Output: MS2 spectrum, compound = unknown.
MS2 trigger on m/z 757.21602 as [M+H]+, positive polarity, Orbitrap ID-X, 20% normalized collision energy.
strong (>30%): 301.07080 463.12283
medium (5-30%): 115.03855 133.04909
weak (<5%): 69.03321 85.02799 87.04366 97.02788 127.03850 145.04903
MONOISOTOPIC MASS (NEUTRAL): 756.2113. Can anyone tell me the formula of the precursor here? C33H41O20+. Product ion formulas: 463.12283 C22H23O11+; 301.07080 C16H13O6+; 133.04909 C5H9O4+; 115.03855 C5H7O3+. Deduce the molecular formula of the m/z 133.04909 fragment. C5H9O4+. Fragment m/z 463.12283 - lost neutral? C11H18O9. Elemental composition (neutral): C33H40O20. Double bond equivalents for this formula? 14. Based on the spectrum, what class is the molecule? Flavonoids. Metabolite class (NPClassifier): Shikimates and Phenylpropanoids > Flavonoids > Flavonols. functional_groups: phenol, alcohol, methoxy, glycoside, benzene ring. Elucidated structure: COc1cc(O)c2c(=O)c(OC3OC(CO)C(O)C(O)C3OC3OCC(O)(CO)C3O)c(-c3ccc(OC4OC(CO)C(O)C(O)C4O)cc3)oc2c1. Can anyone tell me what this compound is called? Complanatoside b. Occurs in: Astragalus complanatus.
